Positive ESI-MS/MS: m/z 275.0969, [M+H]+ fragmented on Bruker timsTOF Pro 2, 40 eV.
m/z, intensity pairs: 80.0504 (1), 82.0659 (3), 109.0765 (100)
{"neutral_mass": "274.0888", "candidate_formulas": "C9H17ClF2N2O3 (+0.2 ppm), C13H14N4OS (+2.9 ppm), C18H11FN2 (-3.7 ppm), C14H15N2O2P (+9.2 ppm); 32 CHNOPSFCl formulas within 10 ppm", "formula": "C13H14N4OS", "precursor_ion": "C13H15N4OS+", "fragments": "109.0765 C6H9N2+", "groups": "thiophene, pyrazole, pyrimidine", "smiles": "Cc1cn(C)nc1Cn1cnc2c(C)csc2c1=O"}
